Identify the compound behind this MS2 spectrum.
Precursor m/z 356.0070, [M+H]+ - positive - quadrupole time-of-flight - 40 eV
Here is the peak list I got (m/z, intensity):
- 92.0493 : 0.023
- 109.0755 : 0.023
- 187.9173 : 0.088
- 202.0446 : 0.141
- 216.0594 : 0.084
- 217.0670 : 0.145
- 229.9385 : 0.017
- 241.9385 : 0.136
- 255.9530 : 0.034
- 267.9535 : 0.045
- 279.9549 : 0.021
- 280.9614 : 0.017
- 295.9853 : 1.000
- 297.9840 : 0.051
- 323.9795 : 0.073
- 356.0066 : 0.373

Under [M+H]+, neutral M equals 356.0070 - 1.0073 = 354.9997 Da.
Allowing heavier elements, C13H14BrN3O2S fits at +2.0 ppm (RDBE 8).
Assigned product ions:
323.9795 C12H11BrN3OS+, loss of methanol (CH4O)
295.9853 C11H11BrN3S+, loss of C2H4O2
241.9385 C7H5BrN3S+, loss of C6H10O2
216.0594 C11H10N3S+, loss of C2H5BrO2
202.0446 C10H8N3S+, loss of C3H7BrO2
Our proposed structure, COC(=O)C1CCc2nnc(-c3ccc(Br)s3)n2CC1, matches the formula C13H14BrN3O2S.
